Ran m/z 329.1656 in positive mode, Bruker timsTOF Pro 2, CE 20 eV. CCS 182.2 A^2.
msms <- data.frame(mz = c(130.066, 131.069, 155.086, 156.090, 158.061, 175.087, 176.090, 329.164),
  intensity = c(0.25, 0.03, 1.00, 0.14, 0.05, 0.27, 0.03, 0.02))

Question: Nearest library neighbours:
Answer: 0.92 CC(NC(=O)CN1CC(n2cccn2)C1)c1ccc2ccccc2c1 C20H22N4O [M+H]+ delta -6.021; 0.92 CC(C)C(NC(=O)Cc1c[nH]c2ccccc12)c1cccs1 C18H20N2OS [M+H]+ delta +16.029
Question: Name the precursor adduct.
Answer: [M+H]+
Question: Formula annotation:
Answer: C22H20N2O
Question: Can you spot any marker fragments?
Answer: 130.066 = indolylmethyl (quinolinium)
Question: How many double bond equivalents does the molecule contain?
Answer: 14
Question: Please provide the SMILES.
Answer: c12ccccc1cc(C(C)NC(=O)Cc1c[nH]c3ccccc13)cc2
